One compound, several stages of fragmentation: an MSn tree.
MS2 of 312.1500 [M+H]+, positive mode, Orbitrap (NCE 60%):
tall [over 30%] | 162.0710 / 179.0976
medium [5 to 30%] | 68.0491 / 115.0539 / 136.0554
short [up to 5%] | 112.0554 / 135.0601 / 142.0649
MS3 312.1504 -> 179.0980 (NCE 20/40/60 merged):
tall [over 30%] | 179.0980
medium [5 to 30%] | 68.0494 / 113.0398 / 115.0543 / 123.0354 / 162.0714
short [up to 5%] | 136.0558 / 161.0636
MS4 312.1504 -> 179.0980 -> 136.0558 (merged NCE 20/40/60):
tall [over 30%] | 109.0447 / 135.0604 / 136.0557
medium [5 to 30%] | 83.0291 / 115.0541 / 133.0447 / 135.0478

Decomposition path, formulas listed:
C18H19FN3O+ -(C8H7NO)-> C10H12FN2+ -(C2H5N)-> C8H7FN+
Q: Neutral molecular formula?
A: C18H18FN3O
Q: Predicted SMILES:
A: Cc1cccc(NC(=O)N(C2=NCCC2)c2cccc(F)c2)c1
